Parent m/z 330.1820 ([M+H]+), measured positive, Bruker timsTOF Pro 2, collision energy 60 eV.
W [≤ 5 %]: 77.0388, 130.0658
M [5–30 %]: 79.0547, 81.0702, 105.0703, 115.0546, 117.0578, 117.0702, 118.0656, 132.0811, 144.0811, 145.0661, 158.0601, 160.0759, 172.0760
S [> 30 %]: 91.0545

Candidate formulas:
C18H23N3O3 (+2.4 ppm), C15H30ClF2NS (-2.5 ppm), C15H27ClF3NO (+4.2 ppm), C13H24ClN7O (+5.0 ppm); 36 CHNOPSFCl formulas within 10 ppm
Elemental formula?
C18H23N3O3
Can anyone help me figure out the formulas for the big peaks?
144.0811 C10H10N+, 132.0811 C9H10N+, 118.0656 C8H8N+, 91.0545 C7H7+, 81.0702 C6H9+
Which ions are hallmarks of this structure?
77.0388 = phenyl
SMILES:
Cc1ccc(-c2cc(CNC(=O)NC3CCC(O)CC3)on2)cc1
